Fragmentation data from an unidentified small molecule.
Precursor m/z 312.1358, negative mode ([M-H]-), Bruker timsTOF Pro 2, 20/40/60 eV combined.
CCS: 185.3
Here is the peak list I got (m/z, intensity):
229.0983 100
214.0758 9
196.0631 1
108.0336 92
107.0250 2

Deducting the [M-H]- adduct from the precursor gives 312.1358 + 1.0073 = 313.1431 Da.
Taking C17H19N3O3 from the 35 candidates at 10 ppm (+1.4 ppm error, RDBE 10).
Annotated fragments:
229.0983 C13H13N2O2-, loss of C4H5NO
214.0758 C12H10N2O2-, loss of C5H8NO
108.0336 C5H4N2O-, loss of C12H14NO2
Give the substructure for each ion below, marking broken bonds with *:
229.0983 *Nc1ccc(Oc2ccc(C)cc2OC)nc1
108.0336 *Nc1ccc(O*)nc1
Compound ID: 1-[6-(2-methoxy-4-methylphenoxy)pyridin-3-yl]-3-(prop-2-en-1-yl)urea; molecular formula C17H19N3O3; SMILES C=CCNC(=O)Nc1ccc(Oc2ccc(C)cc2OC)nc1
